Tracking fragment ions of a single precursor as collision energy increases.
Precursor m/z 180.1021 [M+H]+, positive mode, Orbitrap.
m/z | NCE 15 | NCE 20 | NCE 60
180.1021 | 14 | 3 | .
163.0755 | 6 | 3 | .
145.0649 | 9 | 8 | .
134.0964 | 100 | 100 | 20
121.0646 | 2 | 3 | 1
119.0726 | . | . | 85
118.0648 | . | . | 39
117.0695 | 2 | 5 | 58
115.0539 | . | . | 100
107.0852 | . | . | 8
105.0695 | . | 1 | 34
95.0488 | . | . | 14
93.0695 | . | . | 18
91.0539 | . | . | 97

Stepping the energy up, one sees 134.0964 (C9H12N+) lose its lead to 115.0539 (C9H7+).
{"fragments": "134.0964 C9H12N+; 119.0726 C8H9N+; 118.0648 C8H8N+; 117.0695 C9H9+; 115.0539 C9H7+; 105.0695 C8H9+; 93.0695 C7H9+; 91.0539 C7H7+", "formula": "C10H13NO2", "name": "3-Methyl-L-phenylalanine", "smiles": "Cc1cccc(CC(N)C(=O)O)c1"}
